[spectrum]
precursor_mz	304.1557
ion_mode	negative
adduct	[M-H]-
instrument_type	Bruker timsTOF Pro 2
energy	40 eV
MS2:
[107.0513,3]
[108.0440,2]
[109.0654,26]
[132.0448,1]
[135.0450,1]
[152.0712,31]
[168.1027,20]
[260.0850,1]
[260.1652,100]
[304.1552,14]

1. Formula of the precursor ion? C17H22NO4-
2. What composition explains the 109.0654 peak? C7H9O-
3. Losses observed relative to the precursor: CO2 (carbon dioxide) to 260.1652
4. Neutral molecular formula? C17H23NO4
5. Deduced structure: O=C(C1CC2OC1C1CC21)N1CC2CCCCC2(C(=O)O)C1
